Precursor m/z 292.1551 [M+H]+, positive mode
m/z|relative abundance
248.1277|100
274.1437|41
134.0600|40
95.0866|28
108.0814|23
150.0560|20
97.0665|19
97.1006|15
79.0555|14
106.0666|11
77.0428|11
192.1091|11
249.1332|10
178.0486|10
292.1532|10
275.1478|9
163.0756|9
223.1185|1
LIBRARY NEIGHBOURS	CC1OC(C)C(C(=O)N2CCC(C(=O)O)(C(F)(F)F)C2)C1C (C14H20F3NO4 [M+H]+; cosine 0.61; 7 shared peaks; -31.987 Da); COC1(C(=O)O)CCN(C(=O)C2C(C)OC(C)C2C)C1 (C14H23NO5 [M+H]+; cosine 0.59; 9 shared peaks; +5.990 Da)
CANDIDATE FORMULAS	C9H21N7O2S (+0.3 ppm), C16H21NO4 (+2.6 ppm), C10H22N5O3P (+6.2 ppm), C6H20ClF2N9 (-6.9 ppm), C13H25NO4S (-8.9 ppm); 18 CHNOPSFCl formulas within 10 ppm
FORMULA	C16H21NO4
FRAGMENTS	274.1437 C16H20NO3+; 248.1277 C14H18NO3+; 134.0600 C8H8NO+; 108.0814 C7H10N+; 95.0866 C7H11+
SMILES	Cc1cc(NC(=O)C2C(C)OC(C)C2C)ccc1C(=O)O
NAME	2-methyl-4-(2,4,5-trimethyloxolane-3-amido)benzoic acid
INSTRUMENT	Bruker timsTOF Pro 2
COLLISION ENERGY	stepped 20/40/60 eV
